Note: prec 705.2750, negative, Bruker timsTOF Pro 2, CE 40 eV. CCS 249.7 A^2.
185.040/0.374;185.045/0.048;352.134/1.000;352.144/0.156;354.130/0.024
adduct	[2M-H]-
neutral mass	353.1409
formula	C16H23N3O4S
rdbe	7
name	1-{[6-(dimethylamino)pyridin-3-yl]sulfonyl}-octahydro-1H-indole-2-carboxylic acid
smiles	CN(C)c1ccc(S(=O)(=O)N2C(C(=O)O)CC3CCCCC32)cn1
